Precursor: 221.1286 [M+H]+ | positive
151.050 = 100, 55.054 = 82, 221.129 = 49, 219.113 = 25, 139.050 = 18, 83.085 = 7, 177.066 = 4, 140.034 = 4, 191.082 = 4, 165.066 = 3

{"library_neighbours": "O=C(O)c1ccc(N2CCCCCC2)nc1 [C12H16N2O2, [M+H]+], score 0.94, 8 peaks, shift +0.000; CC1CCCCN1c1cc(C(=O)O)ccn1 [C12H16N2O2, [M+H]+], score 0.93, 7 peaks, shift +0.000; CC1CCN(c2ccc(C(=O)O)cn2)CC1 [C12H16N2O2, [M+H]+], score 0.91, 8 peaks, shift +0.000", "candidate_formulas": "C12H16N2O2 (+0.7 ppm), C9H17FN2O3 (-4.5 ppm), C7H17ClN6 (+4.5 ppm)", "formula": "C12H16N2O2", "fragments": "151.050 C7H7N2O2+, 139.050 C6H7N2O2+, 55.054 C4H7+", "rdbe": "6", "smiles": "CC1CCCN(c2cc(C(=O)O)ccn2)C1", "instrument": "Orbitrap ID-X", "collision_energy": "NCE 45%"}
